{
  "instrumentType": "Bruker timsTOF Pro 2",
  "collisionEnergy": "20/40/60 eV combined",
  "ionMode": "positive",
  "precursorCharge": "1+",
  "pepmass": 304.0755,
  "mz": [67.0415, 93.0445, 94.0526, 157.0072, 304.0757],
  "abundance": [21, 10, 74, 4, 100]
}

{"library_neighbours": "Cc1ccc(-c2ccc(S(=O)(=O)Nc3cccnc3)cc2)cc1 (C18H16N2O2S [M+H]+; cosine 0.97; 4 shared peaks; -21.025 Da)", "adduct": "[M+H]+", "candidate_formulas": "C14H13N3O3S (+1.5 ppm), C9H8F3N7O2 (-3.1 ppm), C9H14ClN7OS (+4.3 ppm), C12H12F3N3OS (+9.6 ppm); 52 CHNOPSFCl formulas within 10 ppm", "formula": "C14H13N3O3S", "precursor_ion": "C14H14N3O3S+", "fragments": "157.0072 C5H5N2O2S+; 94.0526 C5H6N2+; 93.0445 C5H5N2+", "groups": "lactam, sulfonamide, benzene ring, pyridine", "smiles": "c1(NS(=O)(=O)c2ccc3c(c2)CCC(=O)N3)cccnc1"}
